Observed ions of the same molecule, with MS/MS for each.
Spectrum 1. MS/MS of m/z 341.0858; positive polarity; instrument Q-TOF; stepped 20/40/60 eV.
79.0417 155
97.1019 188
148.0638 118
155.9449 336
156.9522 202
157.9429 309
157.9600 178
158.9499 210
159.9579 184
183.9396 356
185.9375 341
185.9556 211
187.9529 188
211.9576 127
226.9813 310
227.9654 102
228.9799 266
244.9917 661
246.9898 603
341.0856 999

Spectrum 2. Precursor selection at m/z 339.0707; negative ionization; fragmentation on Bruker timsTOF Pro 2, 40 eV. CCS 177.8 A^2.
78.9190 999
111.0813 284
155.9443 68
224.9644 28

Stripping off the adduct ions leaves 340.0785 from 341.0858 as [M+H]+; 340.0780 from 339.0707 as [M-H]-.
- Proposed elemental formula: C15H21BrN2O2
- Top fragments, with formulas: from the [M+H]+ precursor, 244.9917 C8H10BrN2O2+; 226.9813 C8H8BrN2O+; 185.9556 C6H5BrNO+; 183.9396 C6H3BrNO+; 155.9449 C5H3BrN+
- What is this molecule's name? 5-bromo-N-{2-[(2-methylcyclohexyl)oxy]ethyl}pyridine-3-carboxamide
- Elucidated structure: CC1CCCCC1OCCNC(=O)c1cncc(Br)c1
